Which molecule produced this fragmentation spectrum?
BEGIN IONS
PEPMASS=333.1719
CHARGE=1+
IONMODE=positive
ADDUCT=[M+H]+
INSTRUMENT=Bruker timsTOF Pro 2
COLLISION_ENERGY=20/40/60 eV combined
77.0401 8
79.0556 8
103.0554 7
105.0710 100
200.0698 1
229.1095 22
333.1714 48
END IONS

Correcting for [M+H]+, the parent compound comes out at 333.1719 - 1.0073 = 332.1646 Da.
Taking C20H20N4O from the 42 candidates at 10 ppm (+2.7 ppm error, RDBE 13).
Annotated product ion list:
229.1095 C12H13N4O+, loss of C8H8
105.0710 C8H9+, loss of C12H12N4O
103.0554 C8H7+, loss of C12H14N4O
79.0556 C6H7+, loss of C14H14N4O
77.0401 C6H5+, loss of C14H16N4O; phenyl
These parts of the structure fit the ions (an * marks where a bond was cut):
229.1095 *n1c(=O)n2nc(CCC)nc2c2ccccc21
105.0710 *Cc1ccc(C)cc1
103.0554 *Cc1ccc(C)cc1
79.0556 *c1ccc(*)cc1
Output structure c1(CCC)nc2c3ccccc3n(Cc3ccc(C)cc3)c(=O)n2n1, formula C20H20N4O.
Positional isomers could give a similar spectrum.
